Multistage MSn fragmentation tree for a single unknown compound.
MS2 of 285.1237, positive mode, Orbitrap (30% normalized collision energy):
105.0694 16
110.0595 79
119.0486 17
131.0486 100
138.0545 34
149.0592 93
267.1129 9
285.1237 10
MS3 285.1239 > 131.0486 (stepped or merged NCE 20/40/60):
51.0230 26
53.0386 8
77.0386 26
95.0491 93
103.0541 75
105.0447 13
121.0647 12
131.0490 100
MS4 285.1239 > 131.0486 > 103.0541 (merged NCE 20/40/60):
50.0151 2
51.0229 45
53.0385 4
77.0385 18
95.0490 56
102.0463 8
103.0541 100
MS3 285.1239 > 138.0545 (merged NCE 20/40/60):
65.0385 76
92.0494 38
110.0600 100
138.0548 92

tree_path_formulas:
C16H17N2O3+ -(C7H10N2O2)-> C9H7O+ -(CO)-> C8H7+
- Which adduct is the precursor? [M+H]+
- Elemental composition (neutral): C16H16N2O3
- Structure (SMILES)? Cc1cccc(C(=O)NCCc2ccc(C(=O)O)cc2)n1
